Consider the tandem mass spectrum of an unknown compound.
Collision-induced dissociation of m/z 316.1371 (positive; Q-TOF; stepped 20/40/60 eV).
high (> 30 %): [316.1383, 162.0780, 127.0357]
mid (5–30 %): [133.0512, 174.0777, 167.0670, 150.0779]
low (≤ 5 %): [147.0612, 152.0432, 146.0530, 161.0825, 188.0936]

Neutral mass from [M+H]+: 316.1371 - 1.0073 = 315.1298 Da.
Accurate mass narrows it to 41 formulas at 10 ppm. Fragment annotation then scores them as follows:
C11H21N7S2 -0.5 ppm, 75%
C16H15F2N5 +0.9 ppm, 100%
C13H16F3N5O -2.8 ppm, 100%
C13H19F2N5S -9.8 ppm, 100%
Candidate C16H15F2N5 preferred (+0.9 ppm, RDBE 11); candidates such as C13H16F3N5O achieve the same coverage only with more heteroatom kinds.
Here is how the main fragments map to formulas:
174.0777 C8H8N5+, loss of C8H8F2
167.0670 C10H9F2+, loss of C6H7N5
162.0780 C7H8N5+, loss of C9H8F2
133.0512 C6H5N4+, loss of C10H11F2N
127.0357 C7H5F2+, loss of C9H11N5
Verdict: N1(c2ncnc3c2cnn3C)CC(Cc2ccc(F)c(F)c2)C1 (formula C16H15F2N5).
